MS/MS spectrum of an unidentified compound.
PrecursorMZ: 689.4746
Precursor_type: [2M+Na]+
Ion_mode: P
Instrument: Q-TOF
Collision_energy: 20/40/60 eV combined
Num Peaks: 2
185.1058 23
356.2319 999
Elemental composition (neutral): C19H31N3O2. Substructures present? alcohol, aniline nitrogen, urea, benzene ring. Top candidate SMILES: CC(C)CC(CCO)CNC(=O)N1CCN(C)c2ccccc2C1.
